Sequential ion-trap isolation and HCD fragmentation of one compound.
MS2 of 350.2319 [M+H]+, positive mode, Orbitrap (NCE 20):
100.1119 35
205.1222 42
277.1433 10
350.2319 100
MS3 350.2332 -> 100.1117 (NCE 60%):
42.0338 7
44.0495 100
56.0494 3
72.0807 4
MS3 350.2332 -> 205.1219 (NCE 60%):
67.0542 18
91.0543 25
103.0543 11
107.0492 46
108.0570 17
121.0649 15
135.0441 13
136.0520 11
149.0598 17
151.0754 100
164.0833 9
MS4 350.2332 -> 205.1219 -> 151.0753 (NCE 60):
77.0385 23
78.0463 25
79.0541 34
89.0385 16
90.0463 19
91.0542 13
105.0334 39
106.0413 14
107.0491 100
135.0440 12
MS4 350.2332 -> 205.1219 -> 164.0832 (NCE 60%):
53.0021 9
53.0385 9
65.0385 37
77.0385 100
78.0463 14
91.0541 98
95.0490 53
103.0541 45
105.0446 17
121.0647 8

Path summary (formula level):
C20H32NO4+ -(C14H18O4)-> C6H14N+
C20H32NO4+ -(C7H15NO2)-> C13H17O2+ -(C4H6)-> C9H11O2+
C20H32NO4+ -(C7H15NO2)-> C13H17O2+ -(C3H5)-> C10H12O2+
{"formula": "C20H31NO4", "smiles": "CCN(CC)CCOC(=O)C1(c2ccc(OC)c(OC)c2)CCCC1", "name": "2-(diethylamino)ethyl 1-(3,4-dimethoxyphenyl)cyclopentanecarboxylate"}
